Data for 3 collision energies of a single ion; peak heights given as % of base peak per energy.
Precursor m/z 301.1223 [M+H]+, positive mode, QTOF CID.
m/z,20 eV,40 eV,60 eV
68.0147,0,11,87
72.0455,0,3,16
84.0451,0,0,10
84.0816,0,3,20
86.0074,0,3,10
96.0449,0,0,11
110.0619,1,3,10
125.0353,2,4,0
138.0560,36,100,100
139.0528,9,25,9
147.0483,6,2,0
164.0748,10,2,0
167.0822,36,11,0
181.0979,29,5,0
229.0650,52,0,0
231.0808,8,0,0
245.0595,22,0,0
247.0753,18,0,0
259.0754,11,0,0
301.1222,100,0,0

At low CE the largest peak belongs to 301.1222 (C13H21N2O4S+); by high CE, 138.0560 (C7H8NO2+) is largest.
FORMULA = C13H20N2O4S
SMILES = CC(C)c1cc(C(=O)N2CCS(=O)(=O)C(C)C2C)on1
